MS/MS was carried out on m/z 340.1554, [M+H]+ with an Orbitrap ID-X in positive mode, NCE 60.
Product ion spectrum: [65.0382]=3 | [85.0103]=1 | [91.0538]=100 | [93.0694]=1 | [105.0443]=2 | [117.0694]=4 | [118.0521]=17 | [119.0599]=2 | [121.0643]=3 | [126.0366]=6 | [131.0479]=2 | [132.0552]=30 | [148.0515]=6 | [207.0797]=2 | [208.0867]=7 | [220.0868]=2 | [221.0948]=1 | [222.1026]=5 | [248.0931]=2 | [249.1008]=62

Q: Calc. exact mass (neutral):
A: 339.1484
Q: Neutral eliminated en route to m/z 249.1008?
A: C7H7
Q: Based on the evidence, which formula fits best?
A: C21H17N5
Q: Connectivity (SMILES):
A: c1ccc(Cn2c3ccccc3n3c(Nc4ccccc4)nnc23)cc1
